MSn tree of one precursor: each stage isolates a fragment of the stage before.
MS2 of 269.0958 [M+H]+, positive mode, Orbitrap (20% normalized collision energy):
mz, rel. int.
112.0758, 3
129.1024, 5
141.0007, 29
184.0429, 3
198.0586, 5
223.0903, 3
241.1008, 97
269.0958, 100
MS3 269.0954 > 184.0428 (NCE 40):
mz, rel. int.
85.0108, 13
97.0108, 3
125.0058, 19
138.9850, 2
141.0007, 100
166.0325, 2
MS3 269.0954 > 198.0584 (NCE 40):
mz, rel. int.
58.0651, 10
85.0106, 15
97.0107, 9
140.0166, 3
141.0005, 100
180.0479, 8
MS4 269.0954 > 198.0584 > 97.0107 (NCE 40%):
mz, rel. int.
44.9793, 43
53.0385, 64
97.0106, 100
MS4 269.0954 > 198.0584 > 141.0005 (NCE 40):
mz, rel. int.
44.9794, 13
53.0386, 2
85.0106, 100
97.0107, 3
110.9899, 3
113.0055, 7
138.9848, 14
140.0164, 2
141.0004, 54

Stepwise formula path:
C12H17N2O3S+ -(C4H7NO)-> C8H10NO2S+
C12H17N2O3S+ -(C3H5NO)-> C9H12NO2S+ -(C4H7NO2)-> C5H5S+
C12H17N2O3S+ -(C3H5NO)-> C9H12NO2S+ -(C3H7N)-> C6H5O2S+
1. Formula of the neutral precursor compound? C12H16N2O3S
2. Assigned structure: CC1(C)C(=O)NCCN1Cc1ccsc1C(=O)O
